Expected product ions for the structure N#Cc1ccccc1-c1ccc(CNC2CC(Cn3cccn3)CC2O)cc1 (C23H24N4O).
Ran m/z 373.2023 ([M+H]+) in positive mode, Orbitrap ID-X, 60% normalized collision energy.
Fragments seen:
pic 192.081 intensité 1.00 <C14H10N+>
pic 165.070 intensité 0.17 <C13H9+>
pic 79.054 intensité 0.09 <C6H7+>
pic 69.044 intensité 0.08 <C3H5N2+>
pic 190.065 intensité 0.05 <C14H8N+>
pic 191.073 intensité 0.04 <C14H9N+>
pic 177.057 intensité 0.02 <C13H7N+>
